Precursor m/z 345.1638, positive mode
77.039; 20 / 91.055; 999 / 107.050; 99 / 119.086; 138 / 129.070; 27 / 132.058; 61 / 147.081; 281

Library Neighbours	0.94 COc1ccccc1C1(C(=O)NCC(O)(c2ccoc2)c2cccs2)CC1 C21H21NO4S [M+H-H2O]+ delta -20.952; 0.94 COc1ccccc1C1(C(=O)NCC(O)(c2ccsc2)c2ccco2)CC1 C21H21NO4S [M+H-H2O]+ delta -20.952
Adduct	[M+H]+
Candidate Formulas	C19H24N2O2S (+2.0 ppm), C14H25ClN6S (+4.4 ppm), C15H24N2O7 (-5.3 ppm), C12H25FN2O8 (-8.6 ppm); 64 CHNOPSFCl formulas within 10 ppm
Formula	C19H24N2O2S
Fragments	147.081 C10H11O+, 132.058 C9H8O+, 119.086 C9H11+, 107.050 C7H7O+, 91.055 C7H7+
Smiles	CC(C)c1nc(CCNC(=O)C2(C)CCOc3ccccc32)cs1
Instrument	Bruker timsTOF Pro 2
Collision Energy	60 eV
Ccs	183.3
